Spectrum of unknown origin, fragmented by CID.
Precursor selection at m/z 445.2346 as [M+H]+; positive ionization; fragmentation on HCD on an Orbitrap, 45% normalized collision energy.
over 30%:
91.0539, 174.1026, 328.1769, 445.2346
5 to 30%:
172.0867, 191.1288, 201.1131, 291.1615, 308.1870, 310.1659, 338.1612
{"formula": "C25H28N6O2", "smiles": "Cc1onc(C)c1CC(=O)N1CCCC2(C1)Nc1cccnc1N=C2NCc1ccccc1"}
